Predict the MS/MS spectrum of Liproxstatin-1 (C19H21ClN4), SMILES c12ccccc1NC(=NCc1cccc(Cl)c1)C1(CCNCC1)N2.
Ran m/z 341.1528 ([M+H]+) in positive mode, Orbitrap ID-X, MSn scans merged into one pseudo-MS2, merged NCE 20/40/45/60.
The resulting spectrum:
moz=65.0383 rel=0.22 ion=C5H5+
moz=92.0492 rel=0.17 ion=C6H6N+
moz=125.0151 rel=0.36 ion=C7H6Cl+
moz=133.0760 rel=0.24 ion=C8H9N2+
moz=144.0808 rel=0.20 ion=C10H10N+
moz=145.0759 rel=0.72 ion=C9H9N2+
moz=161.1073 rel=0.15 ion=C10H13N2+
moz=171.0918 rel=0.33 ion=C11H11N2+
moz=173.1075 rel=0.17 ion=C11H13N2+
moz=183.0919 rel=0.16 ion=C12H11N2+
moz=200.1183 rel=0.13 ion=C12H14N3+
moz=341.1526 rel=1.00 ion=C19H22ClN4+
